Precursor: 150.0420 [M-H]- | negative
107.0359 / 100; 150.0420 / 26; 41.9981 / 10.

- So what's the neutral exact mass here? 151.0494
- What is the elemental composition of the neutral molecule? C5H5N5O
- Deduce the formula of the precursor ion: C5H4N5O-
- Key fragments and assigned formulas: 107.0359 C4H3N4-, 41.9981 CNO-
- Classification: Triazines / Triazinones
- In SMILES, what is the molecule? Nc1nc(=O)n2ccnc2[nH]1
- Instrument: Orbitrap ID-X
- Which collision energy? stepped or merged NCE 20/30/60
